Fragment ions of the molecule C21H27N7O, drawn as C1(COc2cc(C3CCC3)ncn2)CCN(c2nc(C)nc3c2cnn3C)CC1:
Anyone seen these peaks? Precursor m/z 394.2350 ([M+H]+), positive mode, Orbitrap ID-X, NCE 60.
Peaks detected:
Dominant, 30-100%: 244.1555 [C13H18N5+],176.0928 [C8H10N5+],190.1084 [C9H12N5+]. Intermediate, 5-30%: 147.0662 [C7H7N4+],216.1243 [C11H14N5+],164.0928 [C7H10N5+],81.0695 [C6H9+],79.0538 [C6H7+].
